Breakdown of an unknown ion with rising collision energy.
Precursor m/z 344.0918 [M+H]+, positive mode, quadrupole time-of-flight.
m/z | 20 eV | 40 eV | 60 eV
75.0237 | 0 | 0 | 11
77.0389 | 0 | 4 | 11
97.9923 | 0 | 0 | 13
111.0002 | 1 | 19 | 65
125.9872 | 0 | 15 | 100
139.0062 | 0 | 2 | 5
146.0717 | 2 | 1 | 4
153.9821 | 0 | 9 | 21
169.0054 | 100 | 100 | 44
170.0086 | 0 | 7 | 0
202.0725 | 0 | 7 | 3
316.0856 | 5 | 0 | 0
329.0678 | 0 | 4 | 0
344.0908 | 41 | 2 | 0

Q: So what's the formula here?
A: C16H14ClN5O2
Q: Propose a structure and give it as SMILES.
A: COc1ccc(Cl)cc1C(=O)Nc1ccc(-n2cnnn2)c(C)c1
